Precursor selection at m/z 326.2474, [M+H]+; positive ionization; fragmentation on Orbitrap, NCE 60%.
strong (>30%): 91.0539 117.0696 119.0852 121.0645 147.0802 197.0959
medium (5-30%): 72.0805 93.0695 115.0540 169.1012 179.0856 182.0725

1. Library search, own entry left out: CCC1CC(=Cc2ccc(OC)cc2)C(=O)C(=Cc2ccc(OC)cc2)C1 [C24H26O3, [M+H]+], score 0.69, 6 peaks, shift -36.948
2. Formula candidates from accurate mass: C12H29F2N7O (-0.1 ppm), C22H31NO (-1.4 ppm), C15H28FN7 (+3.4 ppm); 6 CHNOPSFCl formulas within 5 ppm
3. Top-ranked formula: C22H31NO
4. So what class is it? Diphenylmethanes
5. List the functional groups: phenol, tertiary amine, benzene ring
6. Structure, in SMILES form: Cc1ccc(O)c(C(CCN(C(C)C)C(C)C)c2ccccc2)c1
7. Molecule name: tolterodine
